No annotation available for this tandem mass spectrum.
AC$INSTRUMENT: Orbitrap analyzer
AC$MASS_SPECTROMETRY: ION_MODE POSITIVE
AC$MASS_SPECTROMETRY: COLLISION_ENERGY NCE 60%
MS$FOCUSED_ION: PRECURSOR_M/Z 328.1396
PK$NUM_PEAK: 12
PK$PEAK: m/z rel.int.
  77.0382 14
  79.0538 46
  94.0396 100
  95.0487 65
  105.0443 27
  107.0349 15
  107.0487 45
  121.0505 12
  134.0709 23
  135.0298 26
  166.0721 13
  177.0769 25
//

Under [M+H]+, neutral M equals 328.1396 - 1.0073 = 327.1323 Da.
Entry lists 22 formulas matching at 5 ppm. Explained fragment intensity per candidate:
C11H18ClN9O +0.1 ppm, 100%
C10H18N9O2P +0.7 ppm, 100%
C16H17N5O3 -2.5 ppm, 100%
C14H16F3N5O +5.0 ppm, 100%
Candidate C16H17N5O3 preferred (-2.5 ppm, RDBE 11); candidates such as C11H18ClN9O achieve the same coverage only with more heteroatom kinds.
Sub-formulas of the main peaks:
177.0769 C8H9N4O+, loss of C8H9NO2
135.0298 C5H3N4O+, loss of C11H15NO2
107.0487 C7H7O+, loss of C9H11N5O2
107.0349 C4H3N4+, loss of C12H15NO3
95.0487 C6H7O+, loss of C10H11N5O2
79.0538 C6H7+, loss of C10H11N5O3
77.0382 C6H5+, loss of C10H13N5O3; phenyl
Formula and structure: C16H17N5O3; CC(C)n1nccc1-c1nnc(NC(=O)COc2ccccc2)o1
